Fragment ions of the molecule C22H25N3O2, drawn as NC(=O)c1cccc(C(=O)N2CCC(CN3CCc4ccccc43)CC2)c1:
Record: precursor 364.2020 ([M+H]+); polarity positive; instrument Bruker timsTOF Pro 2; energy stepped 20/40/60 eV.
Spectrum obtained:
over 30% | 148.040 [C8H6NO2+] 245.129 [C14H17N2O2+] 364.202 [C22H26N3O2+]
5 to 30% | 92.050 [C6H6N+] 103.018 [C7H3O+] 120.045 [C7H6NO+] 347.176 [C22H23N2O2+]
up to 5% | 75.024 [C6H3+] 118.066 [C8H8N+] 132.081 [C9H10N+] 133.029 [C8H5O2+]
CCS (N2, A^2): 183.5
